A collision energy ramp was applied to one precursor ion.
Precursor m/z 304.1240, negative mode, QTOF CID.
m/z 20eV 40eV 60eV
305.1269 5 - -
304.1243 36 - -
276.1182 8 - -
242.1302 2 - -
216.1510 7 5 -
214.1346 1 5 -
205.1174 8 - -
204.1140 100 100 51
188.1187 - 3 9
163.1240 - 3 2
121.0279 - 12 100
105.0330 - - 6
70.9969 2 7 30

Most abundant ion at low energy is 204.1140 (C11H14N3O-); at high energy it is 121.0279 (C5H3N3O-).
{"adduct": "[M-H]-", "fragments": "204.1140 C11H14N3O-; 121.0279 C5H3N3O-", "formula": "C14H19N5OS", "smiles": "Cc1nnsc1C(=O)Nc1cc(CC2CCCCC2)n[nH]1", "name": "N-[3-(cyclohexylmethyl)-1H-pyrazol-5-yl]-4-methyl-1,2,3-thiadiazole-5-carboxamide"}
